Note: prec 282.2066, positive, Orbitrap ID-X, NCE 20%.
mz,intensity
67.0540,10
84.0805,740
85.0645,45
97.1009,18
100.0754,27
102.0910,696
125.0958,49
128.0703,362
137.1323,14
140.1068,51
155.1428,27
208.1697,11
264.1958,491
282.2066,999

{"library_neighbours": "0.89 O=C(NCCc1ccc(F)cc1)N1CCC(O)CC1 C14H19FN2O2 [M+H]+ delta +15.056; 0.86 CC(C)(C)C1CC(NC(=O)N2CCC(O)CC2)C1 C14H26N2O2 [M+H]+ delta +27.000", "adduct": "[M+H]+", "formula": "C16H27NO3", "fragments": "264.1958 C16H26NO2+; 140.1068 C8H14NO+; 128.0703 C6H10NO2+; 102.0910 C5H12NO+; 84.0805 C5H10N+", "smiles": "CC=CCCCCC(=O)C(C)C(=O)N1CCCC1CO", "reported_from": "Penicillium citrinum"}
